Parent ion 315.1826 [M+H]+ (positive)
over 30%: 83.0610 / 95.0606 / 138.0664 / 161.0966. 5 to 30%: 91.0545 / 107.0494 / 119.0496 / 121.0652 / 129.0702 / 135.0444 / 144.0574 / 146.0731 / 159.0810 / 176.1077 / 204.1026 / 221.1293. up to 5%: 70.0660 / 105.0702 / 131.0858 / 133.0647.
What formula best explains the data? C17H22N4O2
Fragment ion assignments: 204.1026 C12H14NO2+; 176.1077 C11H14NO+; 161.0966 C11H13O+; 138.0664 C6H8N3O+; 121.0652 C8H9O+; 95.0606 C5H7N2+; 91.0545 C7H7+; 83.0610 C4H7N2+
Substructures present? methoxy; urea; benzene ring; pyrrolidine; pyrazole
Chemical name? 3-(4-methoxyphenyl)-N-[(3-methyl-1H-pyrazol-4-yl)methyl]pyrrolidine-1-carboxamide
What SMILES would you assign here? COc1ccc(C2CCN(C(=O)NCc3c[nH]nc3C)C2)cc1
Which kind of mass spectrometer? Bruker timsTOF Pro 2
Which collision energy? 40 eV
Collision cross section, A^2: 167.9
